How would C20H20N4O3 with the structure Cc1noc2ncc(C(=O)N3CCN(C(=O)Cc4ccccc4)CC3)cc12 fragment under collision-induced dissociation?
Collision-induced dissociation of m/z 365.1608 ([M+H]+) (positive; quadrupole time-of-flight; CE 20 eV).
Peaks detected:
strong, > 30 %: 247.120 [C12H15N4O2+] / 365.161 [C20H21N4O3+] | medium, 5–30 %: 91.055 [C7H7+] / 161.035 [C8H5N2O2+] | weak, ≤ 5 %: 204.082
Collision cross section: 194.7
